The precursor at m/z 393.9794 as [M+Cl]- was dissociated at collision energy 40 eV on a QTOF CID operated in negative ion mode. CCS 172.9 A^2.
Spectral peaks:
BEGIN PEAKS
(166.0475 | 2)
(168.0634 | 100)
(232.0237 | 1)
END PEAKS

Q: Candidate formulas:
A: C14H3F2N5O5 (-0.6 ppm), C14H11F2NO4S2 (+0.7 ppm), C14H6ClF4N3O2 (+4.3 ppm); 131 CHNOPSFCl formulas within 10 ppm
Q: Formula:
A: C14H11F2NO4S2
Q: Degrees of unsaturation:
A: 9
Q: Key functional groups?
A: carboxylic acid, aniline nitrogen, sulfonamide, benzene ring, thiophene, aryl fluoride
Q: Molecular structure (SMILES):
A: O=C(O)c1csc(S(=O)(=O)N2CCCc3c(F)cc(F)cc32)c1
